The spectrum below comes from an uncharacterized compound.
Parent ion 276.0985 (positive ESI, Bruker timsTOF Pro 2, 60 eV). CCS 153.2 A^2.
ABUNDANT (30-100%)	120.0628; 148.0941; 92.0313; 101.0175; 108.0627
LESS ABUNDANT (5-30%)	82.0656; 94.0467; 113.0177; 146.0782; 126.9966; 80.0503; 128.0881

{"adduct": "[M+H]+", "neutral_mass": "275.0904", "precursor_ion": "C11H16F2N3OS+", "fragments": "148.0941 C7H12F2N+, 146.0782 C7H10F2N+, 126.9966 C4H3N2OS+, 120.0628 C5H8F2N+, 108.0627 C4H8F2N+, 94.0467 C3H6F2N+, 92.0313 C3H4F2N+, 82.0656 C5H8N+", "formula": "C11H15F2N3OS", "rdbe": "5", "groups": "amide; tertiary amine; piperidine; thiazole", "smiles": "O=C(Nc1nccs1)C1CCCN(CC(F)F)C1", "name": "1-(2,2-difluoroethyl)-N-(1,3-thiazol-2-yl)piperidine-3-carboxamide"}
